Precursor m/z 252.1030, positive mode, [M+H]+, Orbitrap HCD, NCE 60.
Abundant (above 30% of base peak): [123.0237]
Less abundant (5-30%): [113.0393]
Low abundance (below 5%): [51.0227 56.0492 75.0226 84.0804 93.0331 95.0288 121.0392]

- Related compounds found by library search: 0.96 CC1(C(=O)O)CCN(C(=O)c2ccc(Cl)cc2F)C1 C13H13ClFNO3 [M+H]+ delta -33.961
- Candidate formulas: C13H14FNO3 (-0.2 ppm), C10H19Cl2N3 (+0.5 ppm), C11H16F3NS (+0.7 ppm), C6H14FN7OS (-2.9 ppm), C8H15ClFN5O (+3.2 ppm); 10 CHNOPSFCl formulas within 5 ppm
- Candidate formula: C13H14FNO3
- Parent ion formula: C13H15FNO3+
- Assign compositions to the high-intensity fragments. 123.0237 C7H4FO+
- Structure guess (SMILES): O=C(O)C1CCCN(C(=O)c2ccccc2F)C1
